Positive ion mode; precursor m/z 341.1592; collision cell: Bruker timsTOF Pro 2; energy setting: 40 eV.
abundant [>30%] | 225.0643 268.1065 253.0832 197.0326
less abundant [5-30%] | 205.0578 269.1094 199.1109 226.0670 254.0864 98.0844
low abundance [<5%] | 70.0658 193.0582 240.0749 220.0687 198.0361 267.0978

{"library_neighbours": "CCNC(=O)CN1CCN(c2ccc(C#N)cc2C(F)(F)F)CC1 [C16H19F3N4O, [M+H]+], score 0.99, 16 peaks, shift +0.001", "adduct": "[M+H]+", "formula": "C16H19F3N4O", "precursor_ion": "C16H20F3N4O+", "rdbe": "8", "groups": "amide, tertiary amine, aniline nitrogen, nitrile, benzene ring, piperazine, trifluoromethyl", "smiles": "CCNC(=O)CN1CCN(c2ccc(C(F)(F)F)c(C#N)c2)CC1"}
